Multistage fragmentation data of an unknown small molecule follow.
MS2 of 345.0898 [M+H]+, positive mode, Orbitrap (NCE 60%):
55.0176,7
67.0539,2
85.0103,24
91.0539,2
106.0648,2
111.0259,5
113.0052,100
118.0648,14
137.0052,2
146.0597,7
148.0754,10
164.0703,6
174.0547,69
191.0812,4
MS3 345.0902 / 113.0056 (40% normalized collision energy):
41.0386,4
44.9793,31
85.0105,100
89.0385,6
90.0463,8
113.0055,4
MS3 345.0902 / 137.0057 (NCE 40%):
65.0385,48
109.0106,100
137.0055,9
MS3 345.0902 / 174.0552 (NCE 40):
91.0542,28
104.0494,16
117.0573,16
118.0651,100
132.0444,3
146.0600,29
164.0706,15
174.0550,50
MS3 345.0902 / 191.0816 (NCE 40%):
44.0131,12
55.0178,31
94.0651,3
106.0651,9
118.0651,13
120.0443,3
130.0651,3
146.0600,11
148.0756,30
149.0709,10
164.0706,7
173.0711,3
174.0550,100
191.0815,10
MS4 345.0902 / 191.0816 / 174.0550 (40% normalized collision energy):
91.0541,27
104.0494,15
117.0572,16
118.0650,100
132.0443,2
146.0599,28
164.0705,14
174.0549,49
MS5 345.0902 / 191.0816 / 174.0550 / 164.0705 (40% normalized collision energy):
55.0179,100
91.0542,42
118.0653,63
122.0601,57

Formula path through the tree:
C17H17N2O4S+, minus C10H12N2O3 gives C7H5OS+
C17H17N2O4S+, minus C7H9NO2S gives C10H8NO2+
C17H17N2O4S+, minus C7H6O2S gives C10H11N2O2+, minus H3N gives C10H8NO2+
Give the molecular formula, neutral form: C17H16N2O4S. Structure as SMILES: O=C(O)CC(NC(=O)c1ccc2c(c1)CCC(=O)N2)c1cccs1.
